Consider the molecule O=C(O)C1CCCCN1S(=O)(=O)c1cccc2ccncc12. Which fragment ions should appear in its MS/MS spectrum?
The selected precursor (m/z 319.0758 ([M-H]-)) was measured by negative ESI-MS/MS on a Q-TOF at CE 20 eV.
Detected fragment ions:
128.0501 = 0.169 <C9H6N->
144.0455 = 0.052
192.0121 = 1.000 <C9H6NO2S->
319.0747 = 0.305 <C15H15N2O4S->
Collision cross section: 264.8
